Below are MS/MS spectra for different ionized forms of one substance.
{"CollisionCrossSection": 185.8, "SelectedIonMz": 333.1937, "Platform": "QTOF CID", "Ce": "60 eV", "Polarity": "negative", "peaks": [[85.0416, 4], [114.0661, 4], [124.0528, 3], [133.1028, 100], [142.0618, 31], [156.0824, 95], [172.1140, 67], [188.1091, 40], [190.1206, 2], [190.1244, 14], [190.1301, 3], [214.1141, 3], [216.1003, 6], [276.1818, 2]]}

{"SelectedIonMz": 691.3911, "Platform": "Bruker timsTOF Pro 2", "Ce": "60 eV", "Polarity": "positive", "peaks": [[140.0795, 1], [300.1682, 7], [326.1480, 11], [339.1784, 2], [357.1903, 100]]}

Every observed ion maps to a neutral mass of 334.2010 from 333.1937 as [M-H]-, 334.2009 from 691.3911 as [2M+Na]+.
1. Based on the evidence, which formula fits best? C17H26N4O3
2. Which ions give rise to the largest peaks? from the [2M+Na]+ precursor, 357.1903 C17H26N4NaO3+; 326.1480 C16H21N3NaO3+; 300.1682 C15H23N3NaO2+
3. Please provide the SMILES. CNC(=O)NCCNC(=O)CNC(=O)c1ccc(C(C)(C)C)cc1
